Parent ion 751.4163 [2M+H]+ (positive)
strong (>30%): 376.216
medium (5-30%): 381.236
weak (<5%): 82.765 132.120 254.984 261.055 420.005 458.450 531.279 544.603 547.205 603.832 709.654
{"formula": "C22H25N5O", "instrument": "Bruker timsTOF Pro 2", "collision_energy": "20 eV", "ccs": "269.2"}
